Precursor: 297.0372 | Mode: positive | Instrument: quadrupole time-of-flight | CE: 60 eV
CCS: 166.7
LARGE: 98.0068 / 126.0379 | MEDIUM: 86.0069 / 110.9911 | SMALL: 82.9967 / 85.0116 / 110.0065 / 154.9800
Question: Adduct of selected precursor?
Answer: [M+H]+
Question: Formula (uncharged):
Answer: C12H12N2O3S2
Question: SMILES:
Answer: c1cnc(C(C)(C)NC(=O)c2ccc(C(=O)O)s2)s1
